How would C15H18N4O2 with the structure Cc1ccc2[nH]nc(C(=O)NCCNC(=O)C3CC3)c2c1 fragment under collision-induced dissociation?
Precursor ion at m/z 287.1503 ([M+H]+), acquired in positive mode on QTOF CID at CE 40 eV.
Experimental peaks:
m/z 69.0342 (2) (C4H5O+)
m/z 103.0544 (2)
m/z 104.0502 (7)
m/z 112.0764 (42) (C6H10NO+)
m/z 131.0615 (4) (C8H7N2+)
m/z 158.0722 (44) (C9H8N3+)
m/z 159.0561 (100) (C9H7N2O+)
m/z 201.1142 (8) (C11H13N4+)
m/z 202.0988 (58) (C11H12N3O+)
CCS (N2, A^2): 169.9
